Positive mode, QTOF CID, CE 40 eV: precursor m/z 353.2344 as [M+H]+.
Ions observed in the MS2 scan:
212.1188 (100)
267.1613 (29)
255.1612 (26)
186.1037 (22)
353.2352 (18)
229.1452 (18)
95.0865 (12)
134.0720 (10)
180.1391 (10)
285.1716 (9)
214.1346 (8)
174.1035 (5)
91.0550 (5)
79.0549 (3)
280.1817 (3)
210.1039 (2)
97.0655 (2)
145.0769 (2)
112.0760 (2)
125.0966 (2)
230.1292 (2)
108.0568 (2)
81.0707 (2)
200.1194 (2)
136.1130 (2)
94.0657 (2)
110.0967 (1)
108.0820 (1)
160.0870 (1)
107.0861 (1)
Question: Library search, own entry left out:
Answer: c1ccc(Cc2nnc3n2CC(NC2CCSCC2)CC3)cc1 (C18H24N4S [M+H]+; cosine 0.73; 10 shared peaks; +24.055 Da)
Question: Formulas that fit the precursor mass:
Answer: C18H37FOS2 (+0.4 ppm), C21H28N4O (+2.3 ppm), C21H36S2 (+3.6 ppm), C15H30F2N4O3 (-4.2 ppm), C21H33FOS (+10.0 ppm); 26 CHNOPSFCl formulas within 10 ppm
Question: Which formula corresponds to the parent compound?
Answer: C21H28N4O
Question: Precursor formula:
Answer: C21H29N4O+
Question: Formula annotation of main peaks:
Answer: 267.1613 C16H19N4+, 255.1612 C15H19N4+, 229.1452 C13H17N4+, 212.1188 C13H14N3+, 186.1037 C11H12N3+, 180.1391 C11H18NO+, 134.0720 C7H8N3+, 95.0865 C7H11+
Question: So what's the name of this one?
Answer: 3-benzyl-N-{5-oxaspiro[3.5]nonan-8-yl}-5H,6H,7H,8H-[1,2,4]triazolo[4,3-a]pyridin-6-amine
Question: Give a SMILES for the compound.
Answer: c1ccc(Cc2nnc3n2CC(NC2CCOC4(CCC4)C2)CC3)cc1
